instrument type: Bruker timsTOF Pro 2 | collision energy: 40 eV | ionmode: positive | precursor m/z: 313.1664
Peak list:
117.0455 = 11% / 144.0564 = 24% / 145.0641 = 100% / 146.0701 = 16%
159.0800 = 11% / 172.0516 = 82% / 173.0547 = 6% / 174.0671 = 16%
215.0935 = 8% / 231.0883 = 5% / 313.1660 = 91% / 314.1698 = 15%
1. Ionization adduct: [M+H]+
2. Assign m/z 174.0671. C9H8N3O+
3. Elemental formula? C17H20N4O2
4. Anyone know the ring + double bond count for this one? 10
5. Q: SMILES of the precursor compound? Nc1ncnc2cc(C(=O)N3CCOCC3CC3CC3)ccc12
6. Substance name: 7-[3-(cyclopropylmethyl)morpholine-4-carbonyl]quinazolin-4-amine
